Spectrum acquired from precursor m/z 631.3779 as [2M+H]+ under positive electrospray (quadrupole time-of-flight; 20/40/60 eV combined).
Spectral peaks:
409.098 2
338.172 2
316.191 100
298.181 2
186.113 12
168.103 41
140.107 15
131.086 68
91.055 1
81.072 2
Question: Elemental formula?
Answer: C19H25NO3
Question: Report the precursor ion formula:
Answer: C38H51N2O6+
Question: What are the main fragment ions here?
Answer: 316.191 C19H26NO3+, 186.113 C9H16NO3+, 168.103 C9H14NO2+, 140.107 C8H14NO+, 131.086 C10H11+
Question: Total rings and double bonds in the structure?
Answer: 8
Question: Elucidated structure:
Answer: Cc1ccc2c(c1)C(NC(=O)CC1CCC(C(=O)O)CC1)CC2
